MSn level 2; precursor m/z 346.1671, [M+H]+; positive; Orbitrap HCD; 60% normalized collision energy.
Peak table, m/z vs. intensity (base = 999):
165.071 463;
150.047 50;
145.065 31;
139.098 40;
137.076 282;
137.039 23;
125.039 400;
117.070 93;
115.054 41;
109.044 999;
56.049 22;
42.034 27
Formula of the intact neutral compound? C17H20FN5O2
Can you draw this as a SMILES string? Fc1ccc2c(c1)OCCCC2NC(=O)N1CCn2nc(C)nc2C1
